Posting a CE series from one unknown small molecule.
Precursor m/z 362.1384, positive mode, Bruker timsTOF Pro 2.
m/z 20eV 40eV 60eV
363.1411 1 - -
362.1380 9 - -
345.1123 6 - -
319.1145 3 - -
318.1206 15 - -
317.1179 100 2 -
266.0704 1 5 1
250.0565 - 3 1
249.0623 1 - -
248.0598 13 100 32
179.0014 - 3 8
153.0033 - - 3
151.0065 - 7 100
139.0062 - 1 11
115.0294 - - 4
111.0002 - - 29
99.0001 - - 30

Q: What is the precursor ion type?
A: [M+H]+
Q: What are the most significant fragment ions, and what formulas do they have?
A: 317.1179 C16H18ClN4O+; 248.0598 C12H11ClN3O+; 111.0002 C6H4Cl+
Q: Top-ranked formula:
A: C17H20ClN5O2
Q: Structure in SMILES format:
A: CC(C)c1nc(C(=O)N2CCCC2C(N)=O)nn1-c1ccccc1Cl
